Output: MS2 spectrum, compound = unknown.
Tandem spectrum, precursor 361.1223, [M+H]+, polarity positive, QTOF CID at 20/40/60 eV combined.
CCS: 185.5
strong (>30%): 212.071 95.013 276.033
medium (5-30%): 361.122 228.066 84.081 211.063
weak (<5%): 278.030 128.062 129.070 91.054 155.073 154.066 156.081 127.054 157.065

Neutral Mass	360.1144
Precursor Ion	C18H21N2O4S+
Fragments	276.033 C13H10NO4S+; 212.071 C13H10NO2+; 211.063 C13H9NO2+; 95.013 C5H3O2+; 84.081 C5H10N+
Neutral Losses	C5H11N (piperidine) to 276.033
Diagnostic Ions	91.054 = benzyl/tropylium; 84.081 = tetrahydropyridinium (piperidine type)
Formula	C18H20N2O4S
Rdbe	10
Groups	amide; sulfonamide; benzene ring; piperidine; furan
Smiles	O=C(c1ccco1)N1CCc2cc(S(=O)(=O)N3CCCCC3)ccc21
